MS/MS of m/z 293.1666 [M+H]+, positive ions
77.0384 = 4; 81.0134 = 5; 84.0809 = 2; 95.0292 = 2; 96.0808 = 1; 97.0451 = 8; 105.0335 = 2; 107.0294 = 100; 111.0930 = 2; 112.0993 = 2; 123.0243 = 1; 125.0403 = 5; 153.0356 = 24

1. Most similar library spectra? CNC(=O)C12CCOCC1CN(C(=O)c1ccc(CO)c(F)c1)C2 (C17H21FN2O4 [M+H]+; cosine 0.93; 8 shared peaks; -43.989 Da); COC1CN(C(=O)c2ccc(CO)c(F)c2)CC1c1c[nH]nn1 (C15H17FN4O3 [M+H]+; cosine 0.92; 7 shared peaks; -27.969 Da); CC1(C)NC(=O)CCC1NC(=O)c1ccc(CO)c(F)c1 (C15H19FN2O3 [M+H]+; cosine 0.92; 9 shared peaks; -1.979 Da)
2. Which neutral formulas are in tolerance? C13H22F2N2O3 (-1.8 ppm), C16H21FN2O2 (+2.1 ppm), C19H20N2O (+6.0 ppm), C9H18F2N8O (+7.4 ppm), C13H25FN2O2S (-9.4 ppm); 14 CHNOPSFCl formulas within 10 ppm
3. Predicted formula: C16H21FN2O2
4. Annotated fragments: 153.0356 C8H6FO2+; 107.0294 C7H4F+; 97.0451 C6H6F+
5. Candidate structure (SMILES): O=C(c1ccc(CO)c(F)c1)N1CCC(N2CCCC2)C1
6. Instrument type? Bruker timsTOF Pro 2
7. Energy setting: 60 eV
8. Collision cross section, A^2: 169.5
